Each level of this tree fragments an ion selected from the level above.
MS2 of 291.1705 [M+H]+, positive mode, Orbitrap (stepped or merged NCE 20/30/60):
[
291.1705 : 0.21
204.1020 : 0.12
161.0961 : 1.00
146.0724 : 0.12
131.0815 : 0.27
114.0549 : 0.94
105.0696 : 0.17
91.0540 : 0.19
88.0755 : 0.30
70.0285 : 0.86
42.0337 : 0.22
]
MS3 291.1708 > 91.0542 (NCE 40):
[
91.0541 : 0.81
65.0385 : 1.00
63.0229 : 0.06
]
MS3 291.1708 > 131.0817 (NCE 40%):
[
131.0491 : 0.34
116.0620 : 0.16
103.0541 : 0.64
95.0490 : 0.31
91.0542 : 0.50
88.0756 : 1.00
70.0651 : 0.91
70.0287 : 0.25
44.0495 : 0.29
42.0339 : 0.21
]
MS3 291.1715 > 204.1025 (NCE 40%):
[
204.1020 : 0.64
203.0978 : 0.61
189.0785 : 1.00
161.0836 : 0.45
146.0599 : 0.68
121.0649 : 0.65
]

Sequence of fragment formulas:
C16H23N2O3+ -(C9H16N2O3)-> C7H7+
C16H23N2O3+ -(C11H12O)-> C5H11N2O2+
C16H23N2O3+ -(C4H9NO)-> C12H14NO2+
1. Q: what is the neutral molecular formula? C16H22N2O3
2. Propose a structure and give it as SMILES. COc1ccccc1C1(CNC(=O)N2CCOCC2)CC1
